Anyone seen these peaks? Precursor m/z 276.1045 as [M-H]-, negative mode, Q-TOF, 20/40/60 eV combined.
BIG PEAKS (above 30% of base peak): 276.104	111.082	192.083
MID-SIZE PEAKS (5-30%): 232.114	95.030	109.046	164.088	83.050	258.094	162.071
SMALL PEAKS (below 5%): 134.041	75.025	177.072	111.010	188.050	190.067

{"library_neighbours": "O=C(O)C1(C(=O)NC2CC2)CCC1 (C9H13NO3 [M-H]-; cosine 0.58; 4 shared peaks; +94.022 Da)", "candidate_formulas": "C7H18ClF2N5O2 (+0.2 ppm), C15H16FNO3 (+1.3 ppm), C13H18F3NS (+2.1 ppm), C18H15NO2 (+5.4 ppm); 21 CHNOPSFCl formulas within 10 ppm", "formula": "C15H16FNO3", "smiles": "c1(F)cccc(CN(C(=O)C2CC2C(=O)O)C2CC2)c1"}
